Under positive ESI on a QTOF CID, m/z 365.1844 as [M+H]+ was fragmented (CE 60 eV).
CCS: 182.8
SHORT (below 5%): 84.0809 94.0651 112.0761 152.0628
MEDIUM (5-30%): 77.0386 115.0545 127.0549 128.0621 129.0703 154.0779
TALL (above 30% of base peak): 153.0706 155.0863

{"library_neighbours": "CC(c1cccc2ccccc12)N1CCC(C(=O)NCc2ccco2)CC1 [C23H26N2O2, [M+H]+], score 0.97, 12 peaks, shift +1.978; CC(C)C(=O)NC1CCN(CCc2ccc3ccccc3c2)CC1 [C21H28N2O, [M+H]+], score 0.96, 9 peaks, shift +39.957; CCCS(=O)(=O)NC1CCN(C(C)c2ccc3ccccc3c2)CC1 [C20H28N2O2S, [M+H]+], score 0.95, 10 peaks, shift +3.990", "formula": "C20H23F3N2O", "smiles": "CC(c1cccc2ccccc12)N1CCC(C(=O)NCC(F)(F)F)CC1"}
